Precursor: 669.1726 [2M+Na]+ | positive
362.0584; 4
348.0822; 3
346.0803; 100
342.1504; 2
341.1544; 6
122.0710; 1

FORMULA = C12H16F3N3O2S
SMILES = CC(NC(=O)C1COCCN1CC(F)(F)F)c1nccs1
NAME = N-[1-(1,3-thiazol-2-yl)ethyl]-4-(2,2,2-trifluoroethyl)morpholine-3-carboxamide
INSTRUMENT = Bruker timsTOF Pro 2
COLLISION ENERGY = 20/40/60 eV combined
CCS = 237.9
